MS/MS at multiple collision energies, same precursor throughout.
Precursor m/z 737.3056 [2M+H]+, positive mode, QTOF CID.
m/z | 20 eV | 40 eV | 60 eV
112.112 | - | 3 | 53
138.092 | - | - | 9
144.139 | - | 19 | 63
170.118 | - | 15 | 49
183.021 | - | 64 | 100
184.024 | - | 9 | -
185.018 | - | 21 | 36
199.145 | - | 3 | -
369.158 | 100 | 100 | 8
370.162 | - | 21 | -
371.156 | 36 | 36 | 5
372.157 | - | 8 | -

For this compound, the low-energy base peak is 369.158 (C18H26ClN2O4+) and the high-energy base peak is 183.021 (C9H8ClO2+).
formula: C18H25ClN2O4
smiles: COC1CCN(C(=O)NCc2cc(Cl)c3c(c2)OCCO3)CC1(C)C
